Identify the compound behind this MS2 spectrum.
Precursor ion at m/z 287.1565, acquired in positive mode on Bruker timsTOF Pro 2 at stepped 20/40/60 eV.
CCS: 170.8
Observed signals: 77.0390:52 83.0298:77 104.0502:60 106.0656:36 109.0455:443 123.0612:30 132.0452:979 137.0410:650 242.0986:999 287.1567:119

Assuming [M+H]+, what neutral mass results? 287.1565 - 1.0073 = 286.1492 Da.
20 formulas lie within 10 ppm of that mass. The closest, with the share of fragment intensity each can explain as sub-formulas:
C14H20F2N2O2 -0.2 ppm, 41%
C9H21ClF2N6 +2.8 ppm, 50%
C17H19FN2O +3.8 ppm, 100%
C7H17F3N8O +5.2 ppm, 60%
C14H23FN2OS -8.0 ppm, 41%
In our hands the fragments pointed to C17H19FN2O: +3.8 ppm, RDBE 9.
Annotated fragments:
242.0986 C15H13FNO+, loss of dimethylamine or ethylamine (C2H7N)
137.0410 C8H6FO+, loss of C9H14N2
132.0452 C8H6NO+, loss of C9H14FN
109.0455 C7H6F+, loss of C10H14N2O; fluorobenzyl
106.0656 C7H8N+, loss of C10H12FNO
77.0390 C6H5+, loss of C11H15FN2O; phenyl
Proposed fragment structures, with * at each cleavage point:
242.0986 *Cc1ccccc1NC(=O)c1ccc(F)c(C)c1
137.0410 *C(=O)c1ccc(F)c(C)c1
109.0455 *c1ccc(F)c(C)c1
77.0390 *c1ccccc1*
Our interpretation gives N-{2-[(ethylamino)methyl]phenyl}-4-fluoro-3-methylbenzamide (C17H19FN2O): CCNCc1ccccc1NC(=O)c1ccc(F)c(C)c1
